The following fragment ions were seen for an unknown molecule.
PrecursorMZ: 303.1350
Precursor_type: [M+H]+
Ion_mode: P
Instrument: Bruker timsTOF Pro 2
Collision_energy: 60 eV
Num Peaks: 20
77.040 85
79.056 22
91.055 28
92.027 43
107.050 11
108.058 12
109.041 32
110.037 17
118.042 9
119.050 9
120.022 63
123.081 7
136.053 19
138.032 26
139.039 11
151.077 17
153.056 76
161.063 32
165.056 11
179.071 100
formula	C16H18N2O4
groups	methoxy; aniline nitrogen; benzene ring; pyridine
smiles	COc1ccc(NCc2cc(OC)c3c(c2)OCCO3)cn1
name	6-methoxy-N-[(8-methoxy-2,3-dihydro-1,4-benzodioxin-6-yl)methyl]pyridin-3-amine
